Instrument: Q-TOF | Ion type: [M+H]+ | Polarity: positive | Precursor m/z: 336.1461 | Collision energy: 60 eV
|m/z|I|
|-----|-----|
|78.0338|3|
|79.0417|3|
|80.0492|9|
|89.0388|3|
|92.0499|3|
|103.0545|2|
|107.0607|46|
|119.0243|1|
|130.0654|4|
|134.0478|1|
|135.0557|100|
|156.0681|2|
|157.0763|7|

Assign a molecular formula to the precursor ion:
C18H18N5O2+
Peak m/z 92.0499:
C6H6N+
From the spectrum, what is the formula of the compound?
C18H17N5O2
Resolved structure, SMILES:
Cc1ccncc1NC(=O)C(=O)NCc1cccc(-n2cccn2)c1
